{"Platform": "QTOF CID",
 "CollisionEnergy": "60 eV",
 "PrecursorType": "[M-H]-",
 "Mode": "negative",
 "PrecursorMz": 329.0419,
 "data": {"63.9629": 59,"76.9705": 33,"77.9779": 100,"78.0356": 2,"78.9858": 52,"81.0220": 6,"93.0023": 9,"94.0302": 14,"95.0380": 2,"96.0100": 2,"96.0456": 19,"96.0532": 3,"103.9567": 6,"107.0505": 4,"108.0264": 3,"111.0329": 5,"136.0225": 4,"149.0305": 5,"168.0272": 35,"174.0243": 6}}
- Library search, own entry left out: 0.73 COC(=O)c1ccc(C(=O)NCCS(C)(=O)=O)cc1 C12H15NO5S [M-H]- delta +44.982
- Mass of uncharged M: 330.0486
- Molecular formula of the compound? C13H12F2N2O4S
- Assign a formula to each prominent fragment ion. 168.0272 C8H4F2NO-; 96.0456 C5H6NO-; 94.0302 C5H4NO-; 93.0023 C2H5O2S-; 78.9858 CH3O2S-; 77.9779 CH2O2S-; 76.9705 CHO2S-; 63.9629 O2S-
- Propose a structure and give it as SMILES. Cc1cc(CS(=O)(=O)CC(=O)Nc2ccc(F)cc2F)on1
- Putative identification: N-(2,4-difluorophenyl)-2-[(3-methyl-1,2-oxazol-5-yl)methanesulfonyl]acetamide
